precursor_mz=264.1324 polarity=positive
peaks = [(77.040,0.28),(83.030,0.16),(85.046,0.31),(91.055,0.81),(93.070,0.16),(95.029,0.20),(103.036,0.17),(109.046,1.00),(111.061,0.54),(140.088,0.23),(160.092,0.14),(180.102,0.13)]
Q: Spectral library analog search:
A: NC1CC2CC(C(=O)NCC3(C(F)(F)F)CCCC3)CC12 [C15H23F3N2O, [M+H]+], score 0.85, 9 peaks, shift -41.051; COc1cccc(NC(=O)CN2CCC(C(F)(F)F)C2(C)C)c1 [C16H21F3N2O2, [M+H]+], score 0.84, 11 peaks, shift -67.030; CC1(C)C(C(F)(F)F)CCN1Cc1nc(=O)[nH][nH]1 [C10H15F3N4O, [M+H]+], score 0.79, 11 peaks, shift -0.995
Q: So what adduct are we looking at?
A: [M+H]+
Q: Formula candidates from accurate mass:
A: C11H16F3N3O (+2.2 ppm), C9H21N5S2 (+4.9 ppm), C11H19F2N3S (-6.3 ppm), C13H17N3O3 (-7.1 ppm), C8H17N5O5 (+8.2 ppm); 11 CHNOPSFCl formulas within 10 ppm
Q: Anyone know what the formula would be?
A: C11H16F3N3O
Q: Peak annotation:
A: 111.061 C7H8F+, 91.055 C7H7+, 85.046 C5H6F+
Q: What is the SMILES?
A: Cc1noc(CN2CCC(C(F)(F)F)C2(C)C)n1
Q: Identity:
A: 5-{[2,2-dimethyl-3-(trifluoromethyl)pyrrolidin-1-yl]methyl}-3-methyl-1,2,4-oxadiazole
Q: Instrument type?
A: Bruker timsTOF Pro 2
Q: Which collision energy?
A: 60 eV
Q: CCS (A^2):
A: 153.0
